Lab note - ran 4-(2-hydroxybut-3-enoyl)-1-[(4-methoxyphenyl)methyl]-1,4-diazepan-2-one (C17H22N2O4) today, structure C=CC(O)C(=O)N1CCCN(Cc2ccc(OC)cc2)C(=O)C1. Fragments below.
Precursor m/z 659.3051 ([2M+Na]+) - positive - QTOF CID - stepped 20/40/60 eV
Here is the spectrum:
           m/e  Rel. Int. [%]     assignment
      121.0647              6         C8H9O+
      185.0607             17       C12H9O2+
      194.0988             16
      341.1481            100  C17H22N2NaO4+
